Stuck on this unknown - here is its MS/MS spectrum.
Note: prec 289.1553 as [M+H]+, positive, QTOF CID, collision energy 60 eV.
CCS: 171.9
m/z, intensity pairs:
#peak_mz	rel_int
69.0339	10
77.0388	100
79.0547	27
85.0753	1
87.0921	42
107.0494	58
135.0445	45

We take [M+H]+, so the intact neutral weighs 289.1553 - 1.0073 = 288.1480 Da.
We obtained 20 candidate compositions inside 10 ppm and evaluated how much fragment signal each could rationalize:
C9H20N8OS -0.2 ppm, 100%
C16H20N2O3 +2.2 ppm, 100%
C11H21ClN6O +5.2 ppm, 100%
Tie-break: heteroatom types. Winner C16H20N2O3 (+2.2 ppm, RDBE 8); runner-up C9H20N8OS needs more element kinds.
Given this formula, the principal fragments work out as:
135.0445 C8H7O2+, loss of C8H14N2O
107.0494 C7H7O+, loss of C9H14N2O2
87.0921 C4H11N2+, loss of C12H10O3
79.0547 C6H7+, loss of C10H14N2O3
77.0388 C6H5+, loss of C10H16N2O3; phenyl
Q: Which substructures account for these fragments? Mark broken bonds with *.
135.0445 *C(=O)c1cc(C)ccc1O
107.0494 *c1cc(C)ccc1O
87.0921 *N1CCN(*)CC1
Compound: 2-(4-cyclopropanecarbonylpiperazine-1-carbonyl)-4-methylphenol. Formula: C16H20N2O3. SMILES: c1(C)ccc(O)c(C(=O)N2CCN(C(=O)C3CC3)CC2)c1.
